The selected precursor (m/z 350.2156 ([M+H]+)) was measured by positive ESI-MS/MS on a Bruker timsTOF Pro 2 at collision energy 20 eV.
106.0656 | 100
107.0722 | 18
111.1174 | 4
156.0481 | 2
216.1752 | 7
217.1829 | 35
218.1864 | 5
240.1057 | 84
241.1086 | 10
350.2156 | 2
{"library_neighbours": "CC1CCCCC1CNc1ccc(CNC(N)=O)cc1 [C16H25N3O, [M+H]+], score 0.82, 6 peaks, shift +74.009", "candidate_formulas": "C13H31N7S2 (+0.3 ppm), C20H31NO2S (+2.2 ppm), C12H27F4N5O2 (-5.1 ppm); 22 CHNOPSFCl formulas within 10 ppm", "formula": "C20H31NO2S", "smiles": "O=S(Cc1cccc(NC2CCCCCCC2)c1)C1CCOCC1", "name": "N-{3-[(oxane-4-sulfinyl)methyl]phenyl}cyclooctanamine"}
